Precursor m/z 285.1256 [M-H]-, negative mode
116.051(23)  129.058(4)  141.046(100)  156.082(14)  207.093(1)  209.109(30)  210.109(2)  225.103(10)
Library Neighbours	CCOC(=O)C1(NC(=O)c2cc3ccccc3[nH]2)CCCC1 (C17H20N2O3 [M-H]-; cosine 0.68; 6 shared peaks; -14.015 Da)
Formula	C16H18N2O3
Smiles	c1cc2cccc(C(=O)NC3(C(=O)OC)CCCC3)c2[nH]1
Instrument	Bruker timsTOF Pro 2
Collision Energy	40 eV
Ccs	168.6
